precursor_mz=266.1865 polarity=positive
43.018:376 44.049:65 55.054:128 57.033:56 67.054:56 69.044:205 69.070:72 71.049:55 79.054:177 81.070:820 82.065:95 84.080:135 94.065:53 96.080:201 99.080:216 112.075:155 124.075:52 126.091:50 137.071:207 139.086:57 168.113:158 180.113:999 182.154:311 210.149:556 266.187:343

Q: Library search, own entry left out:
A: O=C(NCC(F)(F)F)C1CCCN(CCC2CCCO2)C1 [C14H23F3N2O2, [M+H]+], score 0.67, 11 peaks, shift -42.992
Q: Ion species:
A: [M+H]+
Q: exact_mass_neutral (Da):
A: 265.1790
Q: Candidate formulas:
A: C14H23N3O2 (+0.7 ppm), C7H23N9S (-1.8 ppm), C11H24FN3O3 (-3.6 ppm); 4 CHNOPSFCl formulas within 5 ppm
Q: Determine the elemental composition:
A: C14H23N3O2
Q: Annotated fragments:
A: 180.113 C9H14N3O+, 81.070 C6H9+, 43.018 C2H3O+
Q: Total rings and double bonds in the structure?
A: 5
Q: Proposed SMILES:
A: Cc1noc(C2CCN(CC3CCCCO3)CC2)n1
Q: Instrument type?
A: Orbitrap ID-X
Q: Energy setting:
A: NCE 45%
